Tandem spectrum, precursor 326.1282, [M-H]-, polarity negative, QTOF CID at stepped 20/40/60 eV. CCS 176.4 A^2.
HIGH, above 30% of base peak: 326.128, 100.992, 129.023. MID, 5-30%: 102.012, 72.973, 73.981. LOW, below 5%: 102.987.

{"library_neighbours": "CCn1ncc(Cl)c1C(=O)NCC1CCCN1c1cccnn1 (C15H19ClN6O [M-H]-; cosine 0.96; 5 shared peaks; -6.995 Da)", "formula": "C15H22ClN3O3", "smiles": "CCn1ncc(Cl)c1C(=O)N1CCCC(C(C)(C)C(=O)O)C1", "name": "2-[1-(4-chloro-1-ethyl-1H-pyrazole-5-carbonyl)piperidin-3-yl]-2-methylpropanoic acid"}
